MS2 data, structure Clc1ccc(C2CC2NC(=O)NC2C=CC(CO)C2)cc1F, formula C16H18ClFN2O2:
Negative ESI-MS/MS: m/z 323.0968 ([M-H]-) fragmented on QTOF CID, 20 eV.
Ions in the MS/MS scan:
| m/z | rel. int. | ion |
|---|---|---|
| 128.9898 | 10 | C6H3ClF- |
| 138.0555 | 7 | C7H8NO2- |
| 184.0331 | 100 | C9H8ClFN- |
| 323.0967 | 3 | C16H17ClFN2O2- |
Collision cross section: 181.4
